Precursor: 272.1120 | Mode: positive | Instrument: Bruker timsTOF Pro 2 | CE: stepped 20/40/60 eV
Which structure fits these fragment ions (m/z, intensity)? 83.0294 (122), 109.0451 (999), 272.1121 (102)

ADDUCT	[M+H]+
CANDIDATE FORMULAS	C6H18FN7S2 (-0.7 ppm), C13H18FNO2S (+1.8 ppm), C8H14ClN9 (-5.0 ppm), C8H13N7O4 (+6.7 ppm), C6H15F2N7OS (+7.5 ppm); 18 CHNOPSFCl formulas within 10 ppm
FORMULA	C13H18FNO2S
FRAGMENTS	109.0451 C7H6F+
DIAGNOSTIC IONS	109.0451 = fluorobenzyl
GROUPS	sulfone, tertiary amine, benzene ring, aryl fluoride
SMILES	CCN(Cc1ccccc1F)C1CCS(=O)(=O)C1
NAME	3-{ethyl[(2-fluorophenyl)methyl]amino}-1lambda6-thiolane-1,1-dione
